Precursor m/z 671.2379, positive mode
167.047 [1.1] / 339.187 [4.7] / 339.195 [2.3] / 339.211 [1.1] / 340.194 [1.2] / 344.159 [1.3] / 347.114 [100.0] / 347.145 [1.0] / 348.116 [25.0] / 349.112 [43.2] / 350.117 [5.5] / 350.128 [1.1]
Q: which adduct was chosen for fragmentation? [2M+Na]+. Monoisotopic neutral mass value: 324.1241. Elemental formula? C16H21ClN2O3. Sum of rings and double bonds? 7. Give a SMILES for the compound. CC(Oc1cccc(Cl)c1)C(=O)N1CC2OCCN(C)C2C1. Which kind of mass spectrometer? Bruker timsTOF Pro 2. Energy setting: 20/40/60 eV combined. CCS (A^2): 254.7.
